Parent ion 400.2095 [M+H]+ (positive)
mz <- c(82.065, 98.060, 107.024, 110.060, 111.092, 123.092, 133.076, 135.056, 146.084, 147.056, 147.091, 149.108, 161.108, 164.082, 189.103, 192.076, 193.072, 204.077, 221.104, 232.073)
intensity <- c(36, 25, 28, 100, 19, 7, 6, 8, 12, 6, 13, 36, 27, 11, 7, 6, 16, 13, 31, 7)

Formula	C19H25N7O3
Fragments	149.108 C9H13N2+; 110.060 C6H8NO+; 82.065 C5H8N+
Smiles	Cc1nn(C)c(C)c1C1C(CNc2c(C#N)c(=O)n(C)c(=O)n2C)CC(=O)N1C
Instrument	Bruker timsTOF Pro 2
Collision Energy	60 eV
Ccs	192.3
